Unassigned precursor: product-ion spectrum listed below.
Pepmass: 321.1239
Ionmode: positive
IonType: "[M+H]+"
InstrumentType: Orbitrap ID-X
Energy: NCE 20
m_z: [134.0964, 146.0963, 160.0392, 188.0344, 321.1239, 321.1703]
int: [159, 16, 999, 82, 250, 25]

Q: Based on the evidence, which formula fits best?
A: C19H16N2O3
Q: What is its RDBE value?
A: 13
Q: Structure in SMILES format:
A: O=C1c2ccccc2C(=O)N1CC(=O)N1CCCc2ccccc21
